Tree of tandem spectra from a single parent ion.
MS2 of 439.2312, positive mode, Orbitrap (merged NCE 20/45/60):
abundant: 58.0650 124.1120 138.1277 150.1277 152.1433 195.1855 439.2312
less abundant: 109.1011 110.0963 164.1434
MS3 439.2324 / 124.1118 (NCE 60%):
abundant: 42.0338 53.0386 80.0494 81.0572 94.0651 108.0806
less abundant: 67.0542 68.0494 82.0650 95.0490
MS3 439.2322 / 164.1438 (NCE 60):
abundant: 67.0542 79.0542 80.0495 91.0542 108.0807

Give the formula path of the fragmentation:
C22H30F3N4O2+, minus C14H16F3N3O2 gives C8H14N+
C22H30F3N4O2+, minus C11H12F3N3O2 gives C11H18N+
- Adduct: [M+H]+
- Suggest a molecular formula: C22H29F3N4O2
- Can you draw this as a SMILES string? CC(C(=O)N1CC(=O)Nc2cc(C(F)(F)F)ccc21)N1CCCC2(CCN(C)CC2)C1
